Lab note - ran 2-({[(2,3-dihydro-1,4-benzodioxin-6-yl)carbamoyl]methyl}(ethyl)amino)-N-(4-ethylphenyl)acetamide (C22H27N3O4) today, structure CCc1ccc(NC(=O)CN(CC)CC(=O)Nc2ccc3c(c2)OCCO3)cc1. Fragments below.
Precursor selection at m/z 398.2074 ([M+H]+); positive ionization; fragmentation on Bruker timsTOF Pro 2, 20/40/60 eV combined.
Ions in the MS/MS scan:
- big peaks: 134.0969 [C9H12N+]	164.0712 [C9H10NO2+]	219.1498 [C13H19N2O+]	249.1238 [C13H17N2O3+]
- mid-size peaks: 136.0489	398.2078 [C22H28N3O4+]
- small peaks: 106.0654 [C7H8N+]	119.0731 [C8H9N+]
Collision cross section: 205.6
